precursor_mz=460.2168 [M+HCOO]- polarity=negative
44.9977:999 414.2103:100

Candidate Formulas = C22H27F2N5O (+0.6 ppm), C18H32F3NO6 (+1.0 ppm), C14H34N5O7P (-2.4 ppm), C14H34FN7O2S2 (-3.2 ppm); 40 CHNOPSFCl formulas within 5 ppm
Formula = C22H27F2N5O
Precursor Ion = C23H28F2N5O3-
Name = 3-{1-[6-(CYCLOPROPYLAMINO)PYRIMIDIN-4-YL]PIPERIDIN-4-YL}-N-[(2,5-DIFLUOROPHENYL)METHYL]PROPANAMIDE
Smiles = O=C(CCC1CCN(c2cc(NC3CC3)ncn2)CC1)NCc1cc(F)ccc1F
Instrument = Orbitrap ID-X
Collision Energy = NCE 20%
